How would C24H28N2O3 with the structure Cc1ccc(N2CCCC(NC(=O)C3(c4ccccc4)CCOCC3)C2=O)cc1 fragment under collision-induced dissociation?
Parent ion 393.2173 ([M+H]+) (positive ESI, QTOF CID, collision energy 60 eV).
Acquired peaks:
strong (>30%): 91.0547 131.0865 160.1129 103.0548 105.0706 117.0707
medium (5-30%): 128.0629 143.0865
